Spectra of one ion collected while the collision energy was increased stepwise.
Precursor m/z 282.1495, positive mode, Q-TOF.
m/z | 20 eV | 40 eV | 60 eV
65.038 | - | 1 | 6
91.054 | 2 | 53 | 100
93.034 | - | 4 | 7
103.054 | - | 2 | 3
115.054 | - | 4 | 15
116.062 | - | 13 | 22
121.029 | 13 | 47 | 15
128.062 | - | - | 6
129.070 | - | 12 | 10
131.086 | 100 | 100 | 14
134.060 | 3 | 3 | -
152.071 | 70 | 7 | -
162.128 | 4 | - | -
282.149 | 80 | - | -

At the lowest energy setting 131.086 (C10H11+) is the base peak; at the highest, 91.054 (C7H7+) is.
What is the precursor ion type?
[M+H]+
Dominant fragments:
152.071 C8H10NO2+; 131.086 C10H11+; 129.070 C10H9+; 121.029 C7H5O2+; 116.062 C9H8+; 115.054 C9H7+; 91.054 C7H7+
Proposed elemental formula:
C18H19NO2
Output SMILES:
CN(C(=O)c1ccccc1O)C1CCc2ccccc2C1
